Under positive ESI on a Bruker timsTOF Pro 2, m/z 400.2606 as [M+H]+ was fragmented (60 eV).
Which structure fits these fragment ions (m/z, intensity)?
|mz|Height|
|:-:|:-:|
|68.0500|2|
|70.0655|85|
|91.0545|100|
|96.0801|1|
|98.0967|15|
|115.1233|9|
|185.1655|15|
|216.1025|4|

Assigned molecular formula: C23H33N3O3. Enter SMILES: CCCC(=O)NCC1CCCN(C(=O)C2CCCN2C(=O)Cc2ccccc2)C1.
